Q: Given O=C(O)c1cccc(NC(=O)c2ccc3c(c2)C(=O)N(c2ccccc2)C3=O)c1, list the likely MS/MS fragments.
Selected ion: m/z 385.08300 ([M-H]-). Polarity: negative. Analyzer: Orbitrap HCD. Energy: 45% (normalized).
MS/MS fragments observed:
s, >30%	92.04998 [C6H6N-]; 162.01886 [C8H4NO3-]; 196.07587 [C13H10NO-]; 222.05521 [C14H8NO2-]; 240.06577 [C14H10NO3-]
m, 5-30%	41.99804 [CNO-]; 118.02925 [C7H4NO-]; 119.01315 [C7H3O2-]; 194.06027 [C13H8NO-]; 313.09738 [C20H13N2O2-]; 341.09245 [C21H13N2O3-]; 385.08231 [C22H13N2O5-]
